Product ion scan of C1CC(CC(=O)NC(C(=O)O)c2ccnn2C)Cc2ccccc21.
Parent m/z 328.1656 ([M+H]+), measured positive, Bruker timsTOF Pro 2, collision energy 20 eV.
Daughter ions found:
284.1762, 100 (C17H22N3O+)
95.0606, 12 (C5H7N2+)
83.0608, 11 (C4H7N2+)
129.0702, 8 (C10H9+)
173.0968, 2 (C12H13O+)
Collision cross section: 178.0
